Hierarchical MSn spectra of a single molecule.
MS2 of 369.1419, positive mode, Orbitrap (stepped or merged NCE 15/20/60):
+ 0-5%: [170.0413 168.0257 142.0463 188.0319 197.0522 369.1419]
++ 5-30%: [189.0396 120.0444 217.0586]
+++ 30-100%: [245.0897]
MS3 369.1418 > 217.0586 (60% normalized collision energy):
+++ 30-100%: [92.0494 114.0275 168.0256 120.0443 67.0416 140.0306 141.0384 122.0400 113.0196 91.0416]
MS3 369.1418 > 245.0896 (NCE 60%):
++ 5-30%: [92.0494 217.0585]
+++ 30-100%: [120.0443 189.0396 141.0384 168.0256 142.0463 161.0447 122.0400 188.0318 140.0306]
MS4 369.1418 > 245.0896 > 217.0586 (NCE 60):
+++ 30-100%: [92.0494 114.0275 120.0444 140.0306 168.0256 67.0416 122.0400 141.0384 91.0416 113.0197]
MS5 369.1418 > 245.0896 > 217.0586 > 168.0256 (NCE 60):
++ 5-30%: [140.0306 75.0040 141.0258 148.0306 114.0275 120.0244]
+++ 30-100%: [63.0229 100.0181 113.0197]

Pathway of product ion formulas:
C18H20F3N2O3+ -(C9H12O2)-> C9H8F3N2O+
C18H20F3N2O3+ -(C7H8O2)-> C11H12F3N2O+ -(C2H4)-> C9H8F3N2O+ -(CH4FN)-> C8H4F2NO+
How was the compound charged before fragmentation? [M+H]+
Based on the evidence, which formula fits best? C18H19F3N2O3
Please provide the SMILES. c1(OC)ccc(OCCCn2nc(C3CC3)cc(C(F)(F)F)c2=O)cc1
